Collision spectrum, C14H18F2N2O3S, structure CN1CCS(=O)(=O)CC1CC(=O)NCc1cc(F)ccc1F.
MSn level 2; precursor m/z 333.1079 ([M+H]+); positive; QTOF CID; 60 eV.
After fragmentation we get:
# HIGH, over 30%
82.065 120.012 148.043
# MID, 5 to 30%
72.044 77.006 84.081 86.060 127.035 150.039
# LOW, up to 5%
67.042 68.049 70.065
